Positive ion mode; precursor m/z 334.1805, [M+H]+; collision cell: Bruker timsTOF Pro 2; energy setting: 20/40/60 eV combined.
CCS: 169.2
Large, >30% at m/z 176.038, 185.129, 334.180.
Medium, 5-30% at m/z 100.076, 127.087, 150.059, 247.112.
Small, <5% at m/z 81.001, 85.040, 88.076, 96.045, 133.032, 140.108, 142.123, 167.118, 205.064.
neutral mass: 333.1722
formula: C14H27N3O4S
fragments: 247.112 C10H19N2O3S+, 185.129 C9H17N2O2+, 176.038 C6H10NO3S+, 167.118 C9H15N2O+, 150.059 C5H12NO2S+, 127.087 C6H11N2O+, 100.076 C5H10NO+, 96.045 C5H6NO+
smiles: CC(CNC(=O)N1CCC(S(C)(=O)=O)C1)CN1CCOCC1
